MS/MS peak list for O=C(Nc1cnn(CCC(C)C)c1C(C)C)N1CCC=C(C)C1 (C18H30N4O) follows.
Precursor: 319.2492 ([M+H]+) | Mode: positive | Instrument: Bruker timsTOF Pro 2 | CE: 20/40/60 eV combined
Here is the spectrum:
**S (above 30% of base peak)** 222.1614 319.2501
**M (5-30%)** 152.0828 110.0356 98.0972
**W (below 5%)** 180.1143
